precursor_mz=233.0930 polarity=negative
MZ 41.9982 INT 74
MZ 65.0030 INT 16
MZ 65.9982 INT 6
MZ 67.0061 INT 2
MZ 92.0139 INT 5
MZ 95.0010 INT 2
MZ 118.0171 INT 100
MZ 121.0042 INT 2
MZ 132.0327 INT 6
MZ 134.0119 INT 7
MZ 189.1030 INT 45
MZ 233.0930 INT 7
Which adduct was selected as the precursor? [M-H]-
Possible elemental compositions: C10H16F2N2S (+0.2 ppm), C12H14N2O3 (-0.7 ppm), C6H15N6O2P (+3.7 ppm), C7H14F4N2O2 (+4.9 ppm); 5 CHNOPSFCl formulas within 5 ppm
Neutral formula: C12H14N2O3
Annotate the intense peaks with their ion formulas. 189.1030 C11H13N2O-, 134.0119 C6H2N2O2-, 118.0171 C6H2N2O-
Neutral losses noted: CO2 (carbon dioxide) to 189.1030
Record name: 3-(2,2-dimethylpropyl)-[1,2]oxazolo[5,4-b]pyridine-5-carboxylic acid
Structure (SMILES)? CC(C)(C)Cc1noc2ncc(C(=O)O)cc12
Which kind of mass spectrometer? Orbitrap ID-X
Energy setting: NCE 30
